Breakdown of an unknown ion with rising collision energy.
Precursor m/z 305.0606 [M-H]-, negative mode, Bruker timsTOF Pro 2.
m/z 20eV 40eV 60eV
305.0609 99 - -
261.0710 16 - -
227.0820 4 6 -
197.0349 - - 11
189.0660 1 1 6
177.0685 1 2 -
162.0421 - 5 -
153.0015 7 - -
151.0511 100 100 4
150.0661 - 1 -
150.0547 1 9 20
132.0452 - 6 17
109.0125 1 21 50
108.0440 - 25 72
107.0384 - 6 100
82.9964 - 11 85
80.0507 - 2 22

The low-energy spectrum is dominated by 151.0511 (C7H7N2O2-), the high-energy spectrum by 107.0384 (C6H5NO-).
- Determine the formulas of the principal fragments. 261.0710 C13H13N2O2S-, 151.0511 C7H7N2O2-, 150.0547 C8H8NO2-, 109.0125 C6H5S-, 108.0440 C6H6NO-, 107.0384 C6H5NO-, 82.9964 C4H3S-, 80.0507 C5H6N-
- Neutral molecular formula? C14H14N2O4S
- Which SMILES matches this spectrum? C(=O)(O)CC(NC(=O)c1ccc(=O)n(C)c1)c1cccs1
